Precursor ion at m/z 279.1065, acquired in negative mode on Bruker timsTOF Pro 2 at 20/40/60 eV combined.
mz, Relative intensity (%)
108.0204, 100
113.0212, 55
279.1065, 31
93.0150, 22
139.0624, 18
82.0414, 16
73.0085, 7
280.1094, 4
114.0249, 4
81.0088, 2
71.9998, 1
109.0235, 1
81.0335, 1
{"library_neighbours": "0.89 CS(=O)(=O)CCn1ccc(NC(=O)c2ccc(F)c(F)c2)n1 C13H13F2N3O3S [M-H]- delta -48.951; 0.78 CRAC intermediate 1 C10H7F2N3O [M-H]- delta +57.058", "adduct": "[M-H]-", "neutral_mass": "280.1136", "formula": "C13H14F2N4O", "fragments": "113.0212 C6H3F2-; 108.0204 C4H2N3O-; 93.0150 C6H2F-", "smiles": "c1cc(C(C)N(C)C(=O)Nc2cn[nH]c2)cc(F)c1F"}
